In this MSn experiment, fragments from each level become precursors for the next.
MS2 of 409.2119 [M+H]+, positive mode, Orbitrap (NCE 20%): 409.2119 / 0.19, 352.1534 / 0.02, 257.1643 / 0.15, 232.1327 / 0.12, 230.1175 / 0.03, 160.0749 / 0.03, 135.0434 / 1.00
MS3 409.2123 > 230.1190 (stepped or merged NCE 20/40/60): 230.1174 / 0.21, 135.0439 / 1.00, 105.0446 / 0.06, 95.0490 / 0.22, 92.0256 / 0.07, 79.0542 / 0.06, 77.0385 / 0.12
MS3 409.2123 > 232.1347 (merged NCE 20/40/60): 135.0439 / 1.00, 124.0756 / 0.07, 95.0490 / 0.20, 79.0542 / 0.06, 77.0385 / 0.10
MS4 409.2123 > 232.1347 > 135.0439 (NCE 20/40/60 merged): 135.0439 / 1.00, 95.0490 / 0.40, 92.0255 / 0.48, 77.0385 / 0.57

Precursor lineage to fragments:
C24H29N2O4+ -(C10H13NO2)-> C14H16NO2+
C24H29N2O4+ -(C10H11NO2)-> C14H18NO2+ -(C6H11N)-> C8H7O2+
Question: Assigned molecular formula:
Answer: C24H28N2O4
Question: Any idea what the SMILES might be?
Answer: O=C(c1ccccc1OC)N1CCC(COc2ccccc2C(=O)NC2CC2)CC1
